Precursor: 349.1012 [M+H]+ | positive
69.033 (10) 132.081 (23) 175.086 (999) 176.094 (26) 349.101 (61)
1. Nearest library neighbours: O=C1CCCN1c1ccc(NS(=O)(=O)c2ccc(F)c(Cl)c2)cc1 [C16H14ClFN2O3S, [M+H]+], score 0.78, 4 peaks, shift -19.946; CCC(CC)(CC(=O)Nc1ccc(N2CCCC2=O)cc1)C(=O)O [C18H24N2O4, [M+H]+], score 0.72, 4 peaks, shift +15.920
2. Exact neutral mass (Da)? 348.0944
3. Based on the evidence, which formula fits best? C17H17FN2O3S
4. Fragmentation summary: 175.086 C10H11N2O+
5. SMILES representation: Cc1cc(S(=O)(=O)Nc2ccc(N3CCCC3=O)cc2)ccc1F
6. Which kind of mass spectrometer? Orbitrap ID-X
7. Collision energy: 30% (normalized)
